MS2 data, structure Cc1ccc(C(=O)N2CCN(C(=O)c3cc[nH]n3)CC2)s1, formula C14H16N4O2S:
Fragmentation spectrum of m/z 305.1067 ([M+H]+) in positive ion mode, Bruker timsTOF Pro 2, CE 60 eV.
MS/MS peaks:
- S [over 30%]: 125.0064 [C6H5OS+]
- M [5 to 30%]: 95.0250 [C4H3N2O+],97.0114 [C5H5S+]
CCS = 169.3
